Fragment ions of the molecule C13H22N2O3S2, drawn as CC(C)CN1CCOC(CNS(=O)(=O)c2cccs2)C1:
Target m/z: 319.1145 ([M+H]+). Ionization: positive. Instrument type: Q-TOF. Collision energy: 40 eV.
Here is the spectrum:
319.1154 (13, C13H23N2O3S2+), 263.0526 (12, C9H15N2O3S2+), 179.0489 (6), 175.9843 (6, C5H6NO2S2+), 156.1392 (21, C9H18NO+), 146.9575 (100, C4H3O2S2+), 144.1392 (4, C8H18NO+), 142.1236 (4, C8H16NO+), 130.1232 (8, C7H16NO+), 129.1032 (5, C6H13N2O+), 112.1126 (3, C7H14N+), 112.0764 (4, C6H10NO+), 100.1127 (3, C6H14N+), 100.0764 (45, C5H10NO+), 98.9905 (8), 98.0613 (6, C5H8NO+), 88.0763 (17, C4H10NO+), 86.0606 (6, C4H8NO+), 82.0660 (5, C5H8N+), 74.0610 (5, C3H8NO+)
Collision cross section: 174.5
